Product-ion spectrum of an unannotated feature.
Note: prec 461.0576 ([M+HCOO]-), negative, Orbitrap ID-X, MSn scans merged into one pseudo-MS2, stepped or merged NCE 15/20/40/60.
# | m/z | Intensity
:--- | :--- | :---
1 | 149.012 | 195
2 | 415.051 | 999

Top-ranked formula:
C20H17ClN2O4S
Candidate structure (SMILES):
NS(=O)(=O)c1cc(NC(=O)Cc2ccccc2)ccc1Oc1cccc(Cl)c1
